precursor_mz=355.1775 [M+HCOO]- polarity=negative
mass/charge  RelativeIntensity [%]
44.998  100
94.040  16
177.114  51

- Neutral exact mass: 310.1794
- Formula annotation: C18H22N4O
- Major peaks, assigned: 177.114 C9H13N4-, 94.040 C4H4N3-
- how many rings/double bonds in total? 10
- SMILES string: O=C(CCc1ccccc1)N1CCC(Nc2ccncn2)CC1
- Instrument: Orbitrap ID-X
- CE: NCE 60%
